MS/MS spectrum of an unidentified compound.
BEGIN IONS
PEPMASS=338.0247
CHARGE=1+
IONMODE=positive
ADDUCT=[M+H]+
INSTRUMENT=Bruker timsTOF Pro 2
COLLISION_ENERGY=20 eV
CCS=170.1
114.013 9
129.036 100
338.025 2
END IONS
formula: C11H10F3N3O2S2
rdbe: 7
groups: sulfonamide, thioether, benzene ring, pyrazole, trifluoromethyl
smiles: S(C)c1c[nH]nc1NS(=O)(=O)c1ccc(C(F)(F)F)cc1
